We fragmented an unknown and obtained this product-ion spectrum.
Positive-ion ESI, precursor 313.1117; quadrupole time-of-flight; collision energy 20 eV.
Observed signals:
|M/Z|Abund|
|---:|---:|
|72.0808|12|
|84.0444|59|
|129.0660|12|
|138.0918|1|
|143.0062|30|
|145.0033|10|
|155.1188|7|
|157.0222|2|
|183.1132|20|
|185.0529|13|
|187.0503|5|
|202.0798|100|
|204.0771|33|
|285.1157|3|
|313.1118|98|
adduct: [M+H]+
neutral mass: 312.1041
precursor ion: C15H19ClFN2O2+
formula: C15H18ClFN2O2
smiles: c1(Cl)cccc(F)c1C(C)(C)CNC(=O)C1CCC(=O)N1
